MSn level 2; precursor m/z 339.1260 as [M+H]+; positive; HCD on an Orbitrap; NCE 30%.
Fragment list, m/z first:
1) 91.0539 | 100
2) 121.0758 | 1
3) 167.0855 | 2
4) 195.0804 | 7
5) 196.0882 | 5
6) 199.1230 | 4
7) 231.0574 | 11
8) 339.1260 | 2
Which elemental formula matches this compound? C20H19ClN2O. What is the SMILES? Clc1ccc(OCc2ccccc2)c(CNCc2ccncc2)c1. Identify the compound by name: N-[2-(benzyloxy)-5-chlorobenzyl]-N-(4-pyridinylmethyl)amine.
